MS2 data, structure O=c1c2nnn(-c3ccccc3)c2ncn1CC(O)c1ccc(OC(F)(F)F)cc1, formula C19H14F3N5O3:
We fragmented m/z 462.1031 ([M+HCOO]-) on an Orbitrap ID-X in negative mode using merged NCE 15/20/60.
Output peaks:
m/z | height | Annotation
---: | ---: | ---:
44.9979 | 26 | 
84.9905 | 46 | CF3O-
184.0515 | 23 | 
212.0572 | 100 | C10H6N5O-
226.0729 | 23 | C11H8N5O-
358.0807 | 37 | 
386.0868 | 67 | 
416.0976 | 54 | C19H13F3N5O3-
